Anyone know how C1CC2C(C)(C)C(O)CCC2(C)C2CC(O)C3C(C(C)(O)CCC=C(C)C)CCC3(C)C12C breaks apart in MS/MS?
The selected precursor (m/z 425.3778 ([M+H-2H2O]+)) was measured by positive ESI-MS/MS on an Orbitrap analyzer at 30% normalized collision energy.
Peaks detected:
| m/z | rel. int. |
|---|---|
| 95.085 | 658 |
| 109.101 | 996 |
| 123.117 | 804 |
| 135.117 | 507 |
| 147.117 | 480 |
| 189.164 | 447 |
| 203.180 | 515 |
| 207.174 | 443 |
| 217.195 | 698 |
| 271.242 | 440 |
| 407.367 | 531 |
| 425.378 | 999 |
